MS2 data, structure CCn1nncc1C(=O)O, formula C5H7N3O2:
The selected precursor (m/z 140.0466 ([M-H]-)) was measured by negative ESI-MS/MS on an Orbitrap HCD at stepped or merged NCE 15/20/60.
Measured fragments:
40.019[134], 41.998[37], 68.050[999], 96.056[175], 140.046[65]
